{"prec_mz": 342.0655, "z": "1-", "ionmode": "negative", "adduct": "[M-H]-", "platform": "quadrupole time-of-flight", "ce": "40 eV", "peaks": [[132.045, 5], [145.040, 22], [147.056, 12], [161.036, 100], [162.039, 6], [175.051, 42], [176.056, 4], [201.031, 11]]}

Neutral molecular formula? C17H14ClN3O3. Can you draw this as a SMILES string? O=C(Cn1c(=O)[nH]c(=O)c2ccccc21)NCc1ccccc1Cl.
